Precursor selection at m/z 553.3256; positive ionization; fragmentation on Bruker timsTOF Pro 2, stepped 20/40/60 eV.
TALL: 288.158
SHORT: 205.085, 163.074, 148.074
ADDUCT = [2M+Na]+
FORMULA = C15H23NO3
NAME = 2-{1-[2-(cyclohex-1-en-1-yl)acetyl]piperidin-2-yl}acetic acid
SMILES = O=C(O)CC1CCCCN1C(=O)CC1=CCCCC1
